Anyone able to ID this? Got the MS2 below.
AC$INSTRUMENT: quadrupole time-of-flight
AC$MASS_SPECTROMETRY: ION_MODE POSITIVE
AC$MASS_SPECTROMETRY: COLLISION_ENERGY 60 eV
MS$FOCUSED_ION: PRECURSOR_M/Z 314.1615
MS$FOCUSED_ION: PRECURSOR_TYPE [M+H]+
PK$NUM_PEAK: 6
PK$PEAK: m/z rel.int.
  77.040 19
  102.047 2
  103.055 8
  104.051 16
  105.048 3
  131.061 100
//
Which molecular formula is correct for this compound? C16H19N5O2
Proposed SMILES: Cc1noc(C2CCC(CNCc3cccc4cn[nH]c34)O2)n1
Name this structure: [(1H-indazol-7-yl)methyl]({[(2R,5S)-5-(3-methyl-1,2,4-oxadiazol-5-yl)oxolan-2-yl]methyl})amine
